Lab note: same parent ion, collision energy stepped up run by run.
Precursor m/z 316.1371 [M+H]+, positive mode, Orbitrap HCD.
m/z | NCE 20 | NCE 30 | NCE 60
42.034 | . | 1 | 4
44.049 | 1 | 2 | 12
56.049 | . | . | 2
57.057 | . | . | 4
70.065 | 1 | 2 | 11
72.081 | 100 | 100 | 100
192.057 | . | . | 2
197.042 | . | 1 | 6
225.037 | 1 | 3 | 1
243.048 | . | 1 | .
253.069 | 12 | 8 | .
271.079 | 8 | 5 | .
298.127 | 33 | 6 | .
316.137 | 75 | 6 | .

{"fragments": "298.127 C18H20NOS+; 253.069 C16H13OS+; 72.081 C4H10N+; 70.065 C4H8N+; 44.049 C2H6N+", "formula": "C18H21NO2S", "smiles": "CN(C)CCOc1cccc2c1Sc1ccccc1CC2O"}
